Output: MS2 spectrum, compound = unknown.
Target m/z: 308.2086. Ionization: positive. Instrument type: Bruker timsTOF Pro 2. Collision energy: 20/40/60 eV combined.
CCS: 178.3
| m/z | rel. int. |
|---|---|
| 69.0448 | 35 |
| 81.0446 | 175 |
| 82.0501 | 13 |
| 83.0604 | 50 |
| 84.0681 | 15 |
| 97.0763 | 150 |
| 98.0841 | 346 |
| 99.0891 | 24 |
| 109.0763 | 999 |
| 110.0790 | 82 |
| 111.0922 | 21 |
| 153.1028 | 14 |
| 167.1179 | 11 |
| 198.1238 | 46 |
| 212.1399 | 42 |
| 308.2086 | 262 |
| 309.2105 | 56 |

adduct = [M+H]+
neutral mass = 307.2008
precursor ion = C15H26N5O2+
fragments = 109.0763 C6H9N2+; 98.0841 C5H10N2+; 97.0763 C5H9N2+; 83.0604 C4H7N2+; 81.0446 C4H5N2+
formula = C15H25N5O2
rdbe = 6
groups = amide, tertiary amine, piperazine, imidazole
smiles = CCn1cncc1CN1CCN(C2(C(N)=O)CCOC2)CC1
